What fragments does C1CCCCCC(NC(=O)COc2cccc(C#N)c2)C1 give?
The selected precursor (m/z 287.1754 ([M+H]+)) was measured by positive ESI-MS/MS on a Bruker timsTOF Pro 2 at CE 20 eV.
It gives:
Tall:
132.045 [C8H6NO+] 177.066 [C9H9N2O2+]
Medium:
111.117 [C8H15+] 287.176 [C17H23N2O2+]
Short:
69.070 [C5H9+] 149.072 [C8H9N2O+]
Collision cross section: 180.5
